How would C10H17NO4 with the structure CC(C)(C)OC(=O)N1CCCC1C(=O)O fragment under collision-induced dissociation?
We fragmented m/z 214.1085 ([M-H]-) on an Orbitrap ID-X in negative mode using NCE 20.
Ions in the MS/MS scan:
**Strong (> 30 %)** 214.1086 [C10H16NO4-] 140.0351 [C6H6NO3-] 114.0558 [C5H8NO2-]
**Medium (5–30 %)** 112.0401 [C5H6NO2-] 112.0037 [C4H2NO3-]
**Weak (≤ 5 %)** 73.0654 [C4H9O-] 60.9926
